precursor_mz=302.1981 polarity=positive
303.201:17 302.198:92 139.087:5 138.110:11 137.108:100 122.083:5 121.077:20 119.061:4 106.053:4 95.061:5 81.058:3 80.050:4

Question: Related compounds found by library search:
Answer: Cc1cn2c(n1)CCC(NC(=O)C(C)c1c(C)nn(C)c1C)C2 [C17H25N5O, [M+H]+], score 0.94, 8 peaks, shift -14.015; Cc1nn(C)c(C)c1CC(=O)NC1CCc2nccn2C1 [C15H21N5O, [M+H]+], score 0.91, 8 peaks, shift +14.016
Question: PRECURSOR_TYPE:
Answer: [M+H]+
Question: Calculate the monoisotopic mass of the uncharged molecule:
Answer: 301.1903
Question: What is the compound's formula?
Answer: C16H23N5O
Question: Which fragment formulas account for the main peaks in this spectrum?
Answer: 137.108 C8H13N2+, 121.077 C7H9N2+, 119.061 C7H7N2+, 106.053 C6H6N2+, 95.061 C5H7N2+, 81.058 C5H7N+, 80.050 C5H6N+
Question: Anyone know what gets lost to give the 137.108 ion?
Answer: C8H11N3O
Question: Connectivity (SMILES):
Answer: Cc1nn(C)c(C)c1C(C)C(=O)NC1CCc2nccn2C1
Question: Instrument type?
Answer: Bruker timsTOF Pro 2
Question: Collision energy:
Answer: stepped 20/40/60 eV
Question: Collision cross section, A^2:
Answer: 174.9
